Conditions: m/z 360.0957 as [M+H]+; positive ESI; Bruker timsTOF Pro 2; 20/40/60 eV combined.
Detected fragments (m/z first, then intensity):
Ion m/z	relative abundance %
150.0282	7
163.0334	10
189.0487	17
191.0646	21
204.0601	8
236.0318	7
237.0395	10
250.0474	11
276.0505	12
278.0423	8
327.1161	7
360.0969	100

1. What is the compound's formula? C16H17N5OS2
2. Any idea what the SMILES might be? Nc1nc(SCc2nnc(C3CC3)o2)nc2sc3c(c12)CCCC3
